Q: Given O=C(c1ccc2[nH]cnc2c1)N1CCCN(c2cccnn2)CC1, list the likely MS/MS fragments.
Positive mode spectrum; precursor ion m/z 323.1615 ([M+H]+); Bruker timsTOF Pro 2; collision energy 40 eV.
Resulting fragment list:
117.0456,18 (C7H5N2+); 136.0880,6 (C7H10N3+); 145.0405,100 (C8H5N2O+); 179.1299,8 (C9H15N4+)
